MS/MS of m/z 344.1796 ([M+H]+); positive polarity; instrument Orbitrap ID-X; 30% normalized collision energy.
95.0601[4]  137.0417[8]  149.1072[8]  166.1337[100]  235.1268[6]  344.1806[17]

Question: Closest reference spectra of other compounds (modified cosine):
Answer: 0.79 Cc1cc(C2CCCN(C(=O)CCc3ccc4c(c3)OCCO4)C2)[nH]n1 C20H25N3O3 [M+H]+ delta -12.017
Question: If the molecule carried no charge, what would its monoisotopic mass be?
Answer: 343.1718
Question: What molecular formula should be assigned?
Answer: C19H25N3OS
Question: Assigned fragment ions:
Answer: 166.1337 C9H16N3+; 149.1072 C9H13N2+; 137.0417 C8H9S+
Question: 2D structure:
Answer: c1cc(SC)ccc1CCC(=O)N1CCCC(c2cnn(C)c2)C1
